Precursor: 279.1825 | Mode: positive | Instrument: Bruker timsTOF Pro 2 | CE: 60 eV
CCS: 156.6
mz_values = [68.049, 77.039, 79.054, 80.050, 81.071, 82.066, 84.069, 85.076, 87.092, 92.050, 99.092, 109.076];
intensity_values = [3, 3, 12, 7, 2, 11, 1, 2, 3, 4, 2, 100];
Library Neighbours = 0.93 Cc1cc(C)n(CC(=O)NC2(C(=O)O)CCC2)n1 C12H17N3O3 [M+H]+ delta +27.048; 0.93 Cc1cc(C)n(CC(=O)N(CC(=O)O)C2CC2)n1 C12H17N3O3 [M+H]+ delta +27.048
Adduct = [M+H]+
Formula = C14H22N4O2
Fragments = 109.076 C6H9N2+; 92.050 C6H6N+; 82.066 C5H8N+; 80.050 C5H6N+
Smiles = CCC(=O)N1CCN(C(=O)Cn2nc(C)cc2C)CC1
